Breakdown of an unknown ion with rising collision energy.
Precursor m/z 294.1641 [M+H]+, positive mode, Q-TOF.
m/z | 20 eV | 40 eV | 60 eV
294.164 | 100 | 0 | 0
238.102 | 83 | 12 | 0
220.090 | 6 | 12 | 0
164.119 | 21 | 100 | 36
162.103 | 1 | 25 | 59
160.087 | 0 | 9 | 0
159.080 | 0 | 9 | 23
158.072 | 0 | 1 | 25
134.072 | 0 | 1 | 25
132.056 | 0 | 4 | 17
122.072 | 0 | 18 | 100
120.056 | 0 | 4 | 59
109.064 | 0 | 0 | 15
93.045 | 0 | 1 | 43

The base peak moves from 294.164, C15H24N3OS+, at the lowest energy to 122.072, C6H8N3+, at the highest.
fragments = 238.102 C11H16N3OS+; 220.090 C11H14N3S+; 164.119 C9H14N3+; 162.103 C9H12N3+; 158.072 C9H8N3+; 134.072 C7H8N3+; 132.056 C7H6N3+; 122.072 C6H8N3+
formula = C15H23N3OS
smiles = CC(C)(C)SCC(=O)Nc1cccnc1N1CCCC1
